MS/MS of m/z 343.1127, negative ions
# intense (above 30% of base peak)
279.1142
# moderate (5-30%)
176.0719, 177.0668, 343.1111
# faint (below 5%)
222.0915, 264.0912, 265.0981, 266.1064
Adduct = [M-H]-
Neutral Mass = 344.1195
Formula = C18H20N2O3S
Precursor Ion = C18H19N2O3S-
Fragments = 279.1142 C17H15N2O2-, 265.0981 C16H13N2O2-, 264.0912 C16H12N2O2-, 177.0668 C9H9N2O2-, 176.0719 C10H10NO2-
Groups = amide, benzene ring
Smiles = CNC(=O)c1cccc(C(=O)NC(CS(C)=O)c2ccccc2)c1
Instrument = Bruker timsTOF Pro 2
Collision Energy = 20 eV
Ccs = 188.7
